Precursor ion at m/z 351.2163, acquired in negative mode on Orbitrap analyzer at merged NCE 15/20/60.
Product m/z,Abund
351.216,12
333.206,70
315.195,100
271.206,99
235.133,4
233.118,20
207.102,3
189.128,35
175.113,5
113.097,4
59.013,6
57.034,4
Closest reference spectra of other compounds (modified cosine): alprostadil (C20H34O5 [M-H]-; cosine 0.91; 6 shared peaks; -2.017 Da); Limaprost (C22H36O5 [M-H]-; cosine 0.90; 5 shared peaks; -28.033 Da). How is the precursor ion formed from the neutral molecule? [M-H]-. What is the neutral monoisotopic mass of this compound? 352.2250. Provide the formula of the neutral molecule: C20H32O5. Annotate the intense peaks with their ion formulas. 333.206 C20H29O4-; 315.195 C20H27O3-; 271.206 C19H27O-. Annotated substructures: carboxylic acid; ketone; alcohol. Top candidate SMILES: C(C)CCCC(O)C=CC1C(O)CC(=O)C1CC=CCCCC(=O)O. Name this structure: Prostaglandin E2.
